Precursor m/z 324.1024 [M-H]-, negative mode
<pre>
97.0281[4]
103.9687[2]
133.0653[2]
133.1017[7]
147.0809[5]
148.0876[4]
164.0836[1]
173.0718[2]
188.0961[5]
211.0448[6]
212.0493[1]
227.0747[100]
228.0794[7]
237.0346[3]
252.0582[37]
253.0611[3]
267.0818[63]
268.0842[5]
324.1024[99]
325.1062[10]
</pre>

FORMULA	C14H19N3O4S
SMILES	O(C)c1cc(C(C)C)c(S(=O)(=O)Nc2nnc(C)o2)cc1C
INSTRUMENT	Bruker timsTOF Pro 2
COLLISION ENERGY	stepped 20/40/60 eV
CCS	177.5
